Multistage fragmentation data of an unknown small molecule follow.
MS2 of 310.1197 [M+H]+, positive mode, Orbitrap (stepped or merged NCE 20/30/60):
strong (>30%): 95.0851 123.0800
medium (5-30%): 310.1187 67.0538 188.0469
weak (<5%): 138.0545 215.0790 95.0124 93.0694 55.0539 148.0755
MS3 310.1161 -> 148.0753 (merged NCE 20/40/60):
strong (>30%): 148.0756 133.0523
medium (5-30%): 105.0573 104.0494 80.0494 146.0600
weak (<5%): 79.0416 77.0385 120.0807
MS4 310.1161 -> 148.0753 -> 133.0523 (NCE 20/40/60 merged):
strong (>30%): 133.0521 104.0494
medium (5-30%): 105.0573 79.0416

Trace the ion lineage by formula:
C16H21ClNO3+ -(C7H11ClO2)-> C9H10NO+ -(CH3)-> C8H7NO+
What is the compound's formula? C16H20ClNO3. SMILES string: COc1cc(NC(=O)C2CC3CCC2C3)c(OC)cc1Cl.
